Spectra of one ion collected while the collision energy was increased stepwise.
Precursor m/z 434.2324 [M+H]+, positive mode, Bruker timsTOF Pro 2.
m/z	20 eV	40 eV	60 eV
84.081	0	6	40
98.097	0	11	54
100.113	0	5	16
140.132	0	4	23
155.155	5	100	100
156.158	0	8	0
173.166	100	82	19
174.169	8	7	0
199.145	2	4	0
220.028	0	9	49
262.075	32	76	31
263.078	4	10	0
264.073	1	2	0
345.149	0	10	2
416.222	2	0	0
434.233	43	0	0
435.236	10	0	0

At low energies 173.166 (C9H21N2O+) dominates the spectrum; 155.155 (C9H19N2+) does so at high energies.
Can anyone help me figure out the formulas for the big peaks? 345.149 C18H22ClN4O+, 262.075 C13H13ClN3O+, 220.028 C10H7ClN3O+, 173.166 C9H21N2O+, 155.155 C9H19N2+, 140.132 C8H16N2+, 100.113 C6H14N+, 98.097 C6H12N+. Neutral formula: C22H32ClN5O2. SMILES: CC(C)c1c(NC(=O)N2CCN(CC(C)(C)O)C(C)C2)cnn1-c1ccccc1Cl.
